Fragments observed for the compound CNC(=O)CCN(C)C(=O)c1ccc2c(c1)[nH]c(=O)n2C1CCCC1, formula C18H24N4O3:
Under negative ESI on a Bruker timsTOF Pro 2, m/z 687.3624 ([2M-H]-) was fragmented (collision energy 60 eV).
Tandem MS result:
strong (>30%): 343.1774 [C18H23N4O3-]
medium (5-30%): 201.1026 [C12H13N2O-] 258.1252 [C14H16N3O2-] 275.1139 [C13H15N4O3-]
weak (<5%): 190.0622 [C9H8N3O2-] 270.1244 [C15H16N3O2-]
